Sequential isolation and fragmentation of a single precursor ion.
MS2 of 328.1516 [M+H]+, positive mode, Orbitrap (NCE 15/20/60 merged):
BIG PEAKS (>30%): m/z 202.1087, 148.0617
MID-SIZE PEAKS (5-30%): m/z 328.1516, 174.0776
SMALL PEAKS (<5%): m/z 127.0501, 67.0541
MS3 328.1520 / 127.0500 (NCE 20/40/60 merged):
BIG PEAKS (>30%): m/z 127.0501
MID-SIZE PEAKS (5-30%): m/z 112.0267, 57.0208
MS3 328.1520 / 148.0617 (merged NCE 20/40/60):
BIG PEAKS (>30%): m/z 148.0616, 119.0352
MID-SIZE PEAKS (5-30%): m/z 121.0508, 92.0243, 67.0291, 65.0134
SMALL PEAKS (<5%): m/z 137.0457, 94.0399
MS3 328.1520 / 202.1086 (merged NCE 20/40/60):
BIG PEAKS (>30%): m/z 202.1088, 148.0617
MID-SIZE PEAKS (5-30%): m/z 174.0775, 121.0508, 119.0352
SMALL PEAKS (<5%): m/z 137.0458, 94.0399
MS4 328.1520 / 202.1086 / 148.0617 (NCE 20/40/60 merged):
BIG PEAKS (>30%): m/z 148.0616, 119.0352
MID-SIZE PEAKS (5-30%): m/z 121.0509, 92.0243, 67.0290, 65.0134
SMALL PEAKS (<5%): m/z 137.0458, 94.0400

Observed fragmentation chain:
C15H18N7O2+, minus C10H11N5 gives C5H7N2O2+
C15H18N7O2+, minus C9H12N2O2 gives C6H6N5+
C15H18N7O2+, minus C5H6N2O2 gives C10H12N5+, minus C4H6 gives C6H6N5+
{"formula": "C15H17N7O2", "smiles": "COc1cnc(OC2CCN(c3ncnc4nc[nH]c34)CC2)nc1"}
